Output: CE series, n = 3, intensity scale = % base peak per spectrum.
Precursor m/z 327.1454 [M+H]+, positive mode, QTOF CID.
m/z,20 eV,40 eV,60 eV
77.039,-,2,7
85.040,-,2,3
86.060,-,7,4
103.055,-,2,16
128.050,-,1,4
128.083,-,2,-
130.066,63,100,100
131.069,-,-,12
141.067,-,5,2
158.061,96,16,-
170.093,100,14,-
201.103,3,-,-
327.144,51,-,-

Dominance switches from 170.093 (C7H12N3O2+) to 130.066 (C9H8N+) across the collision energy range.
1. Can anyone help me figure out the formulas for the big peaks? 170.093 C7H12N3O2+; 158.061 C10H8NO+; 130.066 C9H8N+
2. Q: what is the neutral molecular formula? C17H18N4O3
3. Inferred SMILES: o1c(C)nnc1C1CN(C(=O)Cc2c[nH]c3ccccc23)CCO1
